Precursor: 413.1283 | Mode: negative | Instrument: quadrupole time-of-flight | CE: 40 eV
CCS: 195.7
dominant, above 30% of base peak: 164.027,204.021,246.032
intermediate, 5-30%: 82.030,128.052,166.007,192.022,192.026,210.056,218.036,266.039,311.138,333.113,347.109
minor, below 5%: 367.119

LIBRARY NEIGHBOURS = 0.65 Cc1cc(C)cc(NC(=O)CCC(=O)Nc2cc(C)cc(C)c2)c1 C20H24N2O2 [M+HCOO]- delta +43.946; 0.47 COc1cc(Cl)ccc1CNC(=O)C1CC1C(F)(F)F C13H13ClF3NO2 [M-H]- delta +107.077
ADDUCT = [M+HCOO]-
CANDIDATE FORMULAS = C18H22ClFN2O3 (-0.5 ppm), C13H22ClF5N2O2 (+3.0 ppm), C12H22F5N2O3P (+3.5 ppm), C18H25Cl2F3 (+4.2 ppm), C14H26ClN2O5P (+9.0 ppm); 103 CHNOPSFCl formulas within 10 ppm
FORMULA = C18H22ClFN2O3
PRECURSOR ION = C19H23ClFN2O5-
SMILES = O=C(CCC(=O)N1CCC(O)CC1)NC1CC1c1c(F)cccc1Cl
